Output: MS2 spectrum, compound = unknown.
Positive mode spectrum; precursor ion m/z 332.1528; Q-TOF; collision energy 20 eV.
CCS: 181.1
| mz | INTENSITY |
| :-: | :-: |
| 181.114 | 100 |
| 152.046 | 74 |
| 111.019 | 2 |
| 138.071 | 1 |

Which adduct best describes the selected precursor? [M+H]+. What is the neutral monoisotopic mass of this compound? 331.1445. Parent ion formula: C16H19FN5O2+. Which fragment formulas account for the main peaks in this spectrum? 181.114 C10H14FN2+, 152.046 C6H6N3O2+. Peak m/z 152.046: C6H6N3O2+. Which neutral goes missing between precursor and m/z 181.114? C6H5N3O2. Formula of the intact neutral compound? C16H18FN5O2. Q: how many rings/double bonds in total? 10. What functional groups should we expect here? methoxy; aniline nitrogen; urea; benzene ring; piperazine; pyrimidine; aryl fluoride. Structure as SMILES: COc1cc(NC(=O)N2CCN(c3ccccc3F)CC2)ncn1.
